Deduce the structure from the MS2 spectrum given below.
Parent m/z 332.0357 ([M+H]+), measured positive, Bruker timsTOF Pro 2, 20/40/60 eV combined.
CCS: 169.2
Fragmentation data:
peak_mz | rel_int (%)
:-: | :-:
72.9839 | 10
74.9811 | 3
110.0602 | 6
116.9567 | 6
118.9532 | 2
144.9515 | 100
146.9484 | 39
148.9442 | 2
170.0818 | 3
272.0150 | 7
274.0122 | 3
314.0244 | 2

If [M+H]+ is correct, the neutral compound is 332.0357 - 1.0073 = 331.0284 Da.
Formula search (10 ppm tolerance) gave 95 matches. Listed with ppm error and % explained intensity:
C13H14ClNO5S +0.9 ppm, 95%
C12H14NO6PS +1.4 ppm, 91%
C11H16ClF2NO2S2 +1.6 ppm, 95%
C10H16F2NO3PS2 +2.1 ppm, 93%
Tied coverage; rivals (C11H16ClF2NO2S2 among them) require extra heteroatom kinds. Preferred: C13H14ClNO5S, +0.9 ppm, RDBE 7.
Consistent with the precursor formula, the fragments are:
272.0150 C11H11ClNO3S+, loss of C2H4O2
144.9515 C5H2ClOS+, loss of C8H13NO4
116.9567 C4H2ClS+, loss of C9H13NO5
110.0602 C6H8NO+, loss of C7H7ClO4S
Thus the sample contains 3-{1-[(5-chlorothiophen-2-yl)formamido]-2-methoxy-2-oxoethyl}cyclobutane-1-carboxylic acid (C13H14ClNO5S), drawn as COC(=O)C(NC(=O)c1ccc(Cl)s1)C1CC(C(=O)O)C1.
